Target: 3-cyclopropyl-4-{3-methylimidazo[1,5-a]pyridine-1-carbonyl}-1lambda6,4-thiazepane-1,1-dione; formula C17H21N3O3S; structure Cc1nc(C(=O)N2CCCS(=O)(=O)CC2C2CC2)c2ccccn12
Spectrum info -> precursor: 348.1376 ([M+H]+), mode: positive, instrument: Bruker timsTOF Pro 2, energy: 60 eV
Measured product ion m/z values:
78.035	57 C5H4N+
90.035	205 C6H4N+
104.050	169 C7H6N+
105.046	341
119.037	245
131.061	994 C8H7N2+
158.072	21 C9H8N3+
159.056	999 C9H7N2O+
